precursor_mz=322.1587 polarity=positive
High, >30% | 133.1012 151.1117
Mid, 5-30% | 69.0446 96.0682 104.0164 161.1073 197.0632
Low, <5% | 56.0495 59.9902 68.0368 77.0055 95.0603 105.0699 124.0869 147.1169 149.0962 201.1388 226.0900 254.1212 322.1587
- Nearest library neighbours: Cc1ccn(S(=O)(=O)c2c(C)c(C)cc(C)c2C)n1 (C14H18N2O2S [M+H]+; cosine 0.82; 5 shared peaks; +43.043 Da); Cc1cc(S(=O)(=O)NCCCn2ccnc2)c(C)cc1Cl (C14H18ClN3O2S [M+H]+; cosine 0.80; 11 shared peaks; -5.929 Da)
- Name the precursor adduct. [M+H]+
- What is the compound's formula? C16H23N3O2S
- PRECURSOR_FORMULA: C16H24N3O2S+
- Key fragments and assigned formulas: 197.0632 C10H13O2S+; 133.1012 C10H13+; 104.0164 C3H6NOS+; 96.0682 C5H8N2+; 69.0446 C3H5N2+
- Structural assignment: Cc1cc(C)c(C)c(S(=O)(=O)NCCCn2ccnc2)c1C
- Which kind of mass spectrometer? Orbitrap ID-X
- Which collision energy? 45% (normalized)
